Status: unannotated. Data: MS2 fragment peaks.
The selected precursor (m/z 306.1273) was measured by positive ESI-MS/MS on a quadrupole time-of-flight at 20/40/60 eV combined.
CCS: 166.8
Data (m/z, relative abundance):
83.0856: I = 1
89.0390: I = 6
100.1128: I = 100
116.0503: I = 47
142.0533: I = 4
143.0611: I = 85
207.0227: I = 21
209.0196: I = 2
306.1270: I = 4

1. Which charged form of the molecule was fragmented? [M+H]+
2. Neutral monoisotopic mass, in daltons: 305.1198
3. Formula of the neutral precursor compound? C15H19N3O2S
4. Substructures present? aniline nitrogen; sulfonamide; benzene ring; pyridine
5. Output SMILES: O=S(=O)(Nc1cccc2cccnc12)N1CCCCCC1
